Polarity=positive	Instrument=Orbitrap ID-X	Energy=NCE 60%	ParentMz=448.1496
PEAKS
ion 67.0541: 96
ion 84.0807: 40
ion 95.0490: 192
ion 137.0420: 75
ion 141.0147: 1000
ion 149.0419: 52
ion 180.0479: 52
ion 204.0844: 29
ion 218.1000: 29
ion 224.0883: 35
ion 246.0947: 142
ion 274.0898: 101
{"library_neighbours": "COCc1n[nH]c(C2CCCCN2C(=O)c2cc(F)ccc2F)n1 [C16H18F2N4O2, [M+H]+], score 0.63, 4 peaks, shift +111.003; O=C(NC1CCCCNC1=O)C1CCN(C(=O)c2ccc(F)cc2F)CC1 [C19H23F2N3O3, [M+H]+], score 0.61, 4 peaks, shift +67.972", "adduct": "[M+H]+", "neutral_mass": "447.1428", "candidate_formulas": "C27H26ClNOS (-0.1 ppm), C15H31FN3O5PS2 (-0.8 ppm), C22H23F2N3O3S (-1.1 ppm); 115 CHNOPSFCl formulas within 5 ppm", "formula": "C22H23F2N3O3S", "precursor_ion": "C22H24F2N3O3S+", "diagnostic_ions": "84.0807 = tetrahydropyridinium (piperidine type)", "class": "Benzenoids > Benzene and substituted derivatives > Benzoyl derivatives", "groups": "amide; benzene ring; piperidine; thiophene; aryl fluoride", "smiles": "s1c2c(c(C(N)=O)c1NC(=O)C1CCCN(C(=O)c3cc(F)cc(F)c3)C1)CCCC2"}
